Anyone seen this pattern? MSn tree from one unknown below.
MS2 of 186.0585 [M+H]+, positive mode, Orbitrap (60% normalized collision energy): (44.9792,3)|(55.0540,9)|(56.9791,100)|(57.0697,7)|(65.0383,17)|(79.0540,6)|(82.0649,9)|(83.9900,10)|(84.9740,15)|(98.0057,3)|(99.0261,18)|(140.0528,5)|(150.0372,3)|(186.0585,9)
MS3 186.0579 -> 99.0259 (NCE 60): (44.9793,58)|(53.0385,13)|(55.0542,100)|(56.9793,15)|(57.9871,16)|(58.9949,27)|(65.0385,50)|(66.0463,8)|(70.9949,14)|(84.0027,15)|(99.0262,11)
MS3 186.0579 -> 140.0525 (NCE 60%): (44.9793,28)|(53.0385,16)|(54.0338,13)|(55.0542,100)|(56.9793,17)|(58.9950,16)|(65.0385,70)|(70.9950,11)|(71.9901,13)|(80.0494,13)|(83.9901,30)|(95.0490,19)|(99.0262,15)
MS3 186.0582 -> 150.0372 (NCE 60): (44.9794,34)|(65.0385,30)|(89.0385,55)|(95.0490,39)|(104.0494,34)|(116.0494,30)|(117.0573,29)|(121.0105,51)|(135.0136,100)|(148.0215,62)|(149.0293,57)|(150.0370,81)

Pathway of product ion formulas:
C8H12NO2S+ -(CH2O2)-> C7H10NS+
C8H12NO2S+ -(H4O2)-> C8H8NS+
State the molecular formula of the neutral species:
C8H11NO2S
Best-matching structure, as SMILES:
c1sc(CC(C)C)nc1C(=O)O
